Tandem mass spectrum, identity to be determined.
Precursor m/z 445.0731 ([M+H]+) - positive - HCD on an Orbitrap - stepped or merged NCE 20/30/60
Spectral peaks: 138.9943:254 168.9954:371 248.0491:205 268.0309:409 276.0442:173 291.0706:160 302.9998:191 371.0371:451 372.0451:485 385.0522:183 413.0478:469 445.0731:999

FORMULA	C20H17ClN4O4S
NAME	PROTAC BET-binding moiety 2
SMILES	COC(=O)CC1N=C(c2ccc(Cl)cc2)c2c(sc(C(=O)O)c2C)-n2c(C)nnc21
